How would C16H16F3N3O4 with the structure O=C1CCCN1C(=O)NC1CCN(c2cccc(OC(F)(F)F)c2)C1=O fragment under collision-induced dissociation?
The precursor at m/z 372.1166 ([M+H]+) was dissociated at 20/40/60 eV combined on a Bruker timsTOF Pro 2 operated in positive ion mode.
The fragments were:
+++ [>30%]:
86.0614, 190.0486, 372.1171
++ [5-30%]:
188.0326, 216.0639, 244.0593, 259.0694, 261.0857, 287.0647, 328.1275
+ [<5%]:
130.0661, 155.0822, 158.0614, 161.0216, 162.0299
CCS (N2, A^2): 183.9
